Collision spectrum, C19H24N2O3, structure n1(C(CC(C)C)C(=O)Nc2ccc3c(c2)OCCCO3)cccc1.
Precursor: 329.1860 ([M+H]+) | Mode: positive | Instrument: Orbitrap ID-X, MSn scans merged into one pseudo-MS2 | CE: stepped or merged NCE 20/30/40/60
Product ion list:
strong (>30%): 80.0492 94.0649 136.1118
medium (5-30%): 41.0386 43.0542 53.0385 329.1860
weak (<5%): 65.0385 67.0541 69.0697 93.0572 96.0443 190.1337
